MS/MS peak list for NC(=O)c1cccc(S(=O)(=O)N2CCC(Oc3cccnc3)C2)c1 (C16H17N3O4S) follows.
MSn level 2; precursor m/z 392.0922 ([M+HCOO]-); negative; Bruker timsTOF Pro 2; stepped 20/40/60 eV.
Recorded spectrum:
- Big peaks (> 30 %): 94.030 [C5H4NO-],346.087 [C16H16N3O4S-]
- Mid-size peaks (5–30 %): 251.049 [C11H11N2O3S-]
